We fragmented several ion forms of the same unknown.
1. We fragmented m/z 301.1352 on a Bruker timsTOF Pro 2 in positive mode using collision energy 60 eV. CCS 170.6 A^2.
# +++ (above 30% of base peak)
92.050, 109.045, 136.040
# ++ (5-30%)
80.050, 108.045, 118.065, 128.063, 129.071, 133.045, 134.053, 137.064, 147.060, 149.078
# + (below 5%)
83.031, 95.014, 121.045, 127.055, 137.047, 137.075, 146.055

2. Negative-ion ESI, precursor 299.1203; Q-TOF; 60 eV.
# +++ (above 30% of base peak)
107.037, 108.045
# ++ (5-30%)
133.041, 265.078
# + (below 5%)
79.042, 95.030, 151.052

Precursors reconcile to 300.1279 from 301.1352 as [M+H]+; 300.1276 from 299.1203 as [M-H]-.
Which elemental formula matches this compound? C17H17FN2O2
Top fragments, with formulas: from the [M+H]+ precursor, 149.078 C10H10F+, 136.040 C7H6NO2+, 134.053 C9H7F+, 109.045 C7H6F+, 92.050 C6H6N+
Propose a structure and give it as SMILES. Cc1cc(=O)c(C(=O)N2CCc3ccc(F)cc3C2C)c[nH]1
